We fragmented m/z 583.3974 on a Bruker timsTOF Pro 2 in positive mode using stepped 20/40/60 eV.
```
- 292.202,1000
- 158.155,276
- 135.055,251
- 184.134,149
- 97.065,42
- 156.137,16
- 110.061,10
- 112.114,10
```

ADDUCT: [2M+H]+
FORMULA: C16H25N3O2
SMILES: CCCN(CC1CCCCO1)C(=O)Nc1ccncc1C
